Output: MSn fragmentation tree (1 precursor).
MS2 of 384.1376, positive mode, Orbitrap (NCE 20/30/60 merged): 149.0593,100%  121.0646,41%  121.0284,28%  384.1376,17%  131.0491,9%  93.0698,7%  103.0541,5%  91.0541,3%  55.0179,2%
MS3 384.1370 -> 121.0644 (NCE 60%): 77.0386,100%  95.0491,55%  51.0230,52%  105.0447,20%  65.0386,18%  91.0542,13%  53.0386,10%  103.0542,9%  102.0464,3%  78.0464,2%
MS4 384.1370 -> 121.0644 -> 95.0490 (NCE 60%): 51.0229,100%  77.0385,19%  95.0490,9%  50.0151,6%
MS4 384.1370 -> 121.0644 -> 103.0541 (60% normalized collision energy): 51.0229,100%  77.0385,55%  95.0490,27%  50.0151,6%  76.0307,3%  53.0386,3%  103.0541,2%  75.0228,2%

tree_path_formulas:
C20H22N3O3S+ -(C12H13N3O2S)-> C8H9O+ -(C2H2)-> C6H7O+
C20H22N3O3S+ -(C12H13N3O2S)-> C8H9O+ -(H2O)-> C8H7+
Question: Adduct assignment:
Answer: [M+H]+
Question: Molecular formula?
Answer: C20H21N3O3S
Question: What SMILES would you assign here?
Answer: CCOc1ccccc1C(=O)N1CCC(c2nnc(-c3ccsc3)o2)CC1
